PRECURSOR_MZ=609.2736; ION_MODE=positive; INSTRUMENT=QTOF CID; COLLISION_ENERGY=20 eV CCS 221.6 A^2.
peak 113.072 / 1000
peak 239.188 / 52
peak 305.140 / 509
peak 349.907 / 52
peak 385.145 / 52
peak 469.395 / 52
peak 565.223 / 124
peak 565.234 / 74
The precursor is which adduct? [2M+H]+
Best-fit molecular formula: C15H17FN4O2
Assign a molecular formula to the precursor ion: C30H35F2N8O4+
Functional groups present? lactam, tertiary amine, benzene ring, piperazine, aryl fluoride
Canonical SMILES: c1(CN2CCNC(=O)C2)nc(Cc2ccc(F)cc2C)no1
